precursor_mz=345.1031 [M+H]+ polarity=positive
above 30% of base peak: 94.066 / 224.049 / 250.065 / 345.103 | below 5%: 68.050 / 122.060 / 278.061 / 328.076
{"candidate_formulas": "C13H15ClF2N6O (-1.7 ppm), C10H18F2N4O5S (-2.2 ppm), C16H16N4O3S (+4.4 ppm); 92 CHNOPSFCl formulas within 10 ppm", "formula": "C16H16N4O3S", "precursor_ion": "C16H17N4O3S+", "smiles": "Cc1oc(C(N)=O)cc1-c1csc(NC(=O)C(C)n2cccc2)n1", "instrument": "Bruker timsTOF Pro 2", "collision_energy": "20 eV"}
